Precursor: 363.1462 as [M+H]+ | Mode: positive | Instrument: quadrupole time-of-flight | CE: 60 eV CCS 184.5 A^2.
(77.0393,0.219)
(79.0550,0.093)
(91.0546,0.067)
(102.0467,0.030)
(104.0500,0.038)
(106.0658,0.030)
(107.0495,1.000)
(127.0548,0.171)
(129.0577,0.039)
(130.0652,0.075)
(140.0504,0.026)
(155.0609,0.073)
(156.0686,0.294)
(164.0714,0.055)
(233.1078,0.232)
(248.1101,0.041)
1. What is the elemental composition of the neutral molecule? C20H18N4O3
2. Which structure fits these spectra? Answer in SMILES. NC(=O)COc1cccc(CNC(=O)c2cnnc(-c3ccccc3)c2)c1
